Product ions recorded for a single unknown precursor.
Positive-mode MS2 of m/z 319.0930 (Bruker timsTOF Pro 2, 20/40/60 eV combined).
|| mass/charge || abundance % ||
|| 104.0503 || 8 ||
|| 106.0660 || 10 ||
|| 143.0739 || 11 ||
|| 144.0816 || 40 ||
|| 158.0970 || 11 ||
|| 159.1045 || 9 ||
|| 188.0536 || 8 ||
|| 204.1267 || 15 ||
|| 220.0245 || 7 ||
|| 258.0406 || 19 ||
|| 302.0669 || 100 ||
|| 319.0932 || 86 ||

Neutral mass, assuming [M+H]+: 319.0930 - 1.0073 = 318.0857 Da.
Of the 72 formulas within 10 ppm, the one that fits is C13H16F2N2O3S (+2.4 ppm, RDBE 6).
Subformula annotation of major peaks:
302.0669 C13H14F2NO3S+, loss of ammonia (H3N)
258.0406 C11H10F2NO2S+, loss of C2H7NO
220.0245 C8H8F2NO2S+, loss of C5H9NO
188.0536 C8H11FNOS+, loss of C5H6FNO2
159.1045 C11H13N+, loss of C2H4F2NO3S
Q: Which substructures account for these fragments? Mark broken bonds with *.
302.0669 *C(=O)CC1CCN(c2ccccc2S(=O)(=O)C(F)F)C1
258.0406 *C1CCN(c2ccccc2S(=O)(=O)C(F)F)C1
159.1045 *CC1CCN(c2ccccc2*)C1
This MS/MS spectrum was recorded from NC(=O)CC1CCN(c2ccccc2S(=O)(=O)C(F)F)C1, which has the formula C13H16F2N2O3S.
